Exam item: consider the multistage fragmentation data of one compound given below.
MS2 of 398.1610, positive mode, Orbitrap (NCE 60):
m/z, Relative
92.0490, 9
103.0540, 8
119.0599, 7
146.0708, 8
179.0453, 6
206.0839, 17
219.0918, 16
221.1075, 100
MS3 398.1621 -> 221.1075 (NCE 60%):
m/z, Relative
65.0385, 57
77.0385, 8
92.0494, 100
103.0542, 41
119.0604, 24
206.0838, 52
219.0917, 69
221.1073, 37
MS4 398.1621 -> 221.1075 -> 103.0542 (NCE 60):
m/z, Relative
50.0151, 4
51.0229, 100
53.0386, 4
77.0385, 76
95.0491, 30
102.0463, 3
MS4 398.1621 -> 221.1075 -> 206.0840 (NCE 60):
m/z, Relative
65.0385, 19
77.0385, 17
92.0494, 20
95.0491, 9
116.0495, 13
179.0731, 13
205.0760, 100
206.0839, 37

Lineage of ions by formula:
C23H20N5O2+ -(C8H7N3O2)-> C15H13N2+ -(C7H6N2)-> C8H7+
C23H20N5O2+ -(C8H7N3O2)-> C15H13N2+ -(CH3)-> C14H10N2+
adduct: [M+H]+
formula: C23H19N5O2
smiles: O=C(NC(Cc1ccccc1)c1nc2ccccc2[nH]1)c1cc(-c2ccco2)[nH]n1
